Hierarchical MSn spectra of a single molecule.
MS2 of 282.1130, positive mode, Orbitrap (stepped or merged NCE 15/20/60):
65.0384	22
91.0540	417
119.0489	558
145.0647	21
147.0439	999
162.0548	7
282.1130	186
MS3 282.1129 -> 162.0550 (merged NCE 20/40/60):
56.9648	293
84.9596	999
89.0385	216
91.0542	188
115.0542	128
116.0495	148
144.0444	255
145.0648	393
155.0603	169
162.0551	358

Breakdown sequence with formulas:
C17H16NO3+ -(C8H8O)-> C9H8NO2+
{"adduct": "[M+H-H2O]+", "formula": "C17H17NO4", "name": "N-trans-p-Coumaroyloctopamine", "smiles": "O=C(C=Cc1ccc(O)cc1)NCC(O)c1ccc(O)cc1", "main_family": "Solanaceae"}
